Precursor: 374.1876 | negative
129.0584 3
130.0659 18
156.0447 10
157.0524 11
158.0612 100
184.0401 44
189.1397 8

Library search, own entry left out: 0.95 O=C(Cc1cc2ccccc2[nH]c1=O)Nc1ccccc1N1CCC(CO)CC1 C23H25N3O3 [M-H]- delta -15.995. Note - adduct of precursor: [M-H]-. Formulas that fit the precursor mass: C23H25N3O2 (+0.5 ppm), C21H30NO3P (-3.9 ppm), C16H30FN5S2 (+5.9 ppm), C20H29N3O2S (-8.5 ppm); 59 CHNOPSFCl formulas within 10 ppm. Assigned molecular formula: C23H25N3O2. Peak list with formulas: 189.1397 C12H17N2-, 184.0401 C11H6NO2-, 158.0612 C10H8NO-, 157.0524 C10H7NO-, 156.0447 C10H6NO-, 130.0659 C9H8N-. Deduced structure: C1CCCN(c2cccc(NC(=O)Cc3cc4ccccc4[nH]c3=O)c2)CC1. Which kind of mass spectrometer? Bruker timsTOF Pro 2. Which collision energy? 60 eV. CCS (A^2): 201.3.
